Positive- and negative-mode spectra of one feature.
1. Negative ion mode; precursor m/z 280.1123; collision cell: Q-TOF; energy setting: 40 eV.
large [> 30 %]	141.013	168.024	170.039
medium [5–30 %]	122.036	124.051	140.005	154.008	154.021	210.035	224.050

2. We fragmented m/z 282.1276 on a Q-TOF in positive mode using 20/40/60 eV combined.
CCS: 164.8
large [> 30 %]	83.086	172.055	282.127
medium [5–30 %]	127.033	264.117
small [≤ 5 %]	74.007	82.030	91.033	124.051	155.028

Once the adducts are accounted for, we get 281.1196 from 280.1123 as [M-H]-, 281.1203 from 282.1276 as [M+H]+.
{"formula": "C13H19N3O2S", "fragments": "from the [M-H]- precursor, 170.039 C6H8N3OS-; 168.024 C6H6N3OS-; 141.013 C5H5N2OS-; 124.051 C5H6N3O-; 122.036 C5H4N3O-", "smiles": "C=C(C)CC(C)C(=O)NCc1cc(=O)nc(SC)[nH]1"}
